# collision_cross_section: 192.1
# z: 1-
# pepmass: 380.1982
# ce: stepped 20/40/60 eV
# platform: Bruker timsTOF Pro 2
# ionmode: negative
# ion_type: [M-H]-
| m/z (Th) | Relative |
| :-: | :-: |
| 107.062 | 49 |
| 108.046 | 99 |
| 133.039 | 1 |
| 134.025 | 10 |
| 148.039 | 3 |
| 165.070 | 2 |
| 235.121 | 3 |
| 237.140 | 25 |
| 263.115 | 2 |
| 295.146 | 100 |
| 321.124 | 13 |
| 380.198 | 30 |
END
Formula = C22H27N3O3
Groups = amide; urea; benzene ring
Smiles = CCCNC(=O)Nc1cccc(OCC(=O)NC2CCCc3ccccc32)c1
